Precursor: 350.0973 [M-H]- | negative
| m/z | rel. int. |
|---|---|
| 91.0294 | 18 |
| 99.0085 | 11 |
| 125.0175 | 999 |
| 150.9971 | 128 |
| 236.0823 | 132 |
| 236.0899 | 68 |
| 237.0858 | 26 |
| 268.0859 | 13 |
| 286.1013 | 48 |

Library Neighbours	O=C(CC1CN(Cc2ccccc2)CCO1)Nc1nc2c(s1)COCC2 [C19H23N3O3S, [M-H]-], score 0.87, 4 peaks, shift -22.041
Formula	C19H17N3O2S
Precursor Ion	C19H16N3O2S-
Smiles	Cc1c(C(=O)Nc2nc3c(s2)COCC3)cccc1-c1ccccn1
Instrument	Bruker timsTOF Pro 2
Collision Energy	60 eV
Ccs	203.6
